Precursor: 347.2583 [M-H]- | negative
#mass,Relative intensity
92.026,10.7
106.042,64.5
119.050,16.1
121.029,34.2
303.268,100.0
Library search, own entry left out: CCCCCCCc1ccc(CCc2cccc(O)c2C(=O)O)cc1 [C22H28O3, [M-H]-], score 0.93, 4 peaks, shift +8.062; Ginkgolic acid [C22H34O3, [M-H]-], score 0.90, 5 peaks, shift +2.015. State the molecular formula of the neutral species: C22H36O3. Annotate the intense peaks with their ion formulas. 303.268 C21H35O-, 121.029 C7H5O2-, 119.050 C8H7O-, 106.042 C7H6O-, 92.026 C6H4O-. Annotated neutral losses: CO2 (carbon dioxide) to 303.268. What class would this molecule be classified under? Benzoic acids and derivatives. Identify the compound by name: Anacardic acid. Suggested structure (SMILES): CCCCCCCCCCCCCCCc1cccc(O)c1C(=O)O. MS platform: Orbitrap ID-X. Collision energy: NCE 60.
